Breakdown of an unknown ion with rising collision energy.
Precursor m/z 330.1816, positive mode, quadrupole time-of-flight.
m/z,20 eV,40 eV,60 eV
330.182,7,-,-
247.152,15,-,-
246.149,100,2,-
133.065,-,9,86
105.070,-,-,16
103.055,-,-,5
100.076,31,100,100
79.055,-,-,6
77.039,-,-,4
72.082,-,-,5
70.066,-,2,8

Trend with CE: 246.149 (C15H20NO2+) dominant early, 100.076 (C5H10NO+) dominant late.
{"adduct": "[M+H]+", "fragments": "246.149 C15H20NO2+; 133.065 C9H9O+; 105.070 C8H9+; 100.076 C5H10NO+", "formula": "C18H23N3O3", "smiles": "Cc1noc(C2COCCN2CCCc2ccc3c(c2)CCO3)n1"}
